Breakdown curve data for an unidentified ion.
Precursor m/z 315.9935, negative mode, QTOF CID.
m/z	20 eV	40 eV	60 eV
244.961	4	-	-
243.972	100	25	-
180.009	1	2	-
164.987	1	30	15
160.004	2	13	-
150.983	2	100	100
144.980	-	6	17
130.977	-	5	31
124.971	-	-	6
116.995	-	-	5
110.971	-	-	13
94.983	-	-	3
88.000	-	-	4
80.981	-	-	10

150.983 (C5H2F3S-) becomes the base peak at high energy, while 243.972 (C6H5F3NO2S2-) holds that role at low energy.
Which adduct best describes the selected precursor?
[M-H]-
Top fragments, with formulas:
243.972 C6H5F3NO2S2-; 150.983 C5H2F3S-; 130.977 C5HF2S-; 110.971 C5FS-
Formula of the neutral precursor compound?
C9H10F3NO4S2
Proposed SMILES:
CN(CCC(=O)O)S(=O)(=O)c1ccc(C(F)(F)F)s1
